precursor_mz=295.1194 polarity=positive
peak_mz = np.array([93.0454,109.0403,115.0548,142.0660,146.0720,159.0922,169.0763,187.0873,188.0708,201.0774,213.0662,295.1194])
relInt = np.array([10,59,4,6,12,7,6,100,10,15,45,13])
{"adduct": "[M+H]+", "neutral_mass": "294.1117", "formula": "C16H14N4O2", "fragments": "213.0662 C12H9N2O2+; 201.0774 C10H9N4O+; 187.0873 C11H11N2O+; 169.0763 C11H9N2+; 159.0922 C10H11N2+; 142.0660 C10H8N+; 109.0403 C5H5N2O+; 93.0454 C5H5N2+", "smiles": "O=C(Nc1ccc(Oc2ccccc2)nc1)c1cn[nH]c1C", "instrument": "Bruker timsTOF Pro 2", "collision_energy": "40 eV", "ccs": "174.6"}
